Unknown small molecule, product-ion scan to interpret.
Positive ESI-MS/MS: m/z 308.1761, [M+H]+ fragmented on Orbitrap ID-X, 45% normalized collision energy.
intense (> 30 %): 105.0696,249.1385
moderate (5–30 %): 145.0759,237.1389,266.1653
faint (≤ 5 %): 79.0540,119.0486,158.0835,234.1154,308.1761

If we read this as [M+H]+, the neutral should be 308.1761 - 1.0073 = 307.1688 Da.
At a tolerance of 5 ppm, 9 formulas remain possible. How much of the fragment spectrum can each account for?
C19H21N3O +1.2 ppm, 100%
C9H19F2N9O +2.5 ppm, 97%
C16H22FN3O2 -2.5 ppm, 96%
C11H25N5O3S +3.3 ppm, 50%
C17H26NO2P -4.2 ppm, 48%
The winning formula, C19H21N3O, shows a +1.2 ppm deviation and RDBE 11.
Key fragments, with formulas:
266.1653 C17H20N3+, loss of ketene (C2H2O)
249.1385 C17H17N2+, loss of C2H5NO
237.1389 C16H17N2+, loss of C3H5NO
145.0759 C9H9N2+, loss of C10H13NO
105.0696 C8H9+, loss of C11H13N3O
Candidate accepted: CC(=O)NCCc1nc2ccccc2n1CCc1ccccc1, C19H21N3O.
